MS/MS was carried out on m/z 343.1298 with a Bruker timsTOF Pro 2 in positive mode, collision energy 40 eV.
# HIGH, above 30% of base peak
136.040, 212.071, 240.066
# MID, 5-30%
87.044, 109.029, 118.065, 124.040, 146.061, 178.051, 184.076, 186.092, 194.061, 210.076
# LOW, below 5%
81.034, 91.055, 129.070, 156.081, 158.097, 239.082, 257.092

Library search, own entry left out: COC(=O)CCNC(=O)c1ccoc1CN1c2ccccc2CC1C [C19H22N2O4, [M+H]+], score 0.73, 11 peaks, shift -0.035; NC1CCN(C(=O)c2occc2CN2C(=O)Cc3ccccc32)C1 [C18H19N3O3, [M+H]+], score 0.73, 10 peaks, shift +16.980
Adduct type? [M+H]+
Monoisotopic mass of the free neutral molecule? 342.1216
Candidate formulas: C17H24FO2PS (+1.9 ppm), C18H18N2O5 (+2.8 ppm), C8H17ClF2N10O (-5.3 ppm), C11H21ClF2N6S (+5.9 ppm), C11H18F4N6S (-7.2 ppm); 74 CHNOPSFCl formulas within 10 ppm
Composition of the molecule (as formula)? C18H18N2O5
Note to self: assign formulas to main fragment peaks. 240.066 C14H10NO3+; 212.071 C13H10NO2+; 210.076 C10H12NO4+; 184.076 C12H10NO+; 136.040 C7H6NO2+; 118.065 C8H8N+; 109.029 C6H5O2+; 87.044 C4H7O2+
Which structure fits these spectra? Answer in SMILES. COC(=O)CCNC(=O)c1occc1CN1C(=O)Cc2ccccc21
